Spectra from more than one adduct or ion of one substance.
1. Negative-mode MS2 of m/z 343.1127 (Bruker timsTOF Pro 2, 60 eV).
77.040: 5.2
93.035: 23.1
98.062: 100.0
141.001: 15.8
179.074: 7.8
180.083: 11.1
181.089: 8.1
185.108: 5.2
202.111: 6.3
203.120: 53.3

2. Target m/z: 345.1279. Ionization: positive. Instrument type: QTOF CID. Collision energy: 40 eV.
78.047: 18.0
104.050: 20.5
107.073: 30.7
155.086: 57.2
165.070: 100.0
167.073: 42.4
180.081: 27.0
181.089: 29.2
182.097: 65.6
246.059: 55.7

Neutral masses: 344.1200 from 343.1127 as [M-H]-, 344.1206 from 345.1279 as [M+H]+.
FORMULA: C18H20N2O3S
FRAGMENTS: from the [M-H]- precursor, 203.120 C12H15N2O-; 202.111 C12H14N2O-; 141.001 C6H5O2S-; 98.062 C5H8NO-; 93.035 C6H5O-
SMILES: O=C1CCCCN1Cc1cccc(NS(=O)(=O)c2ccccc2)c1
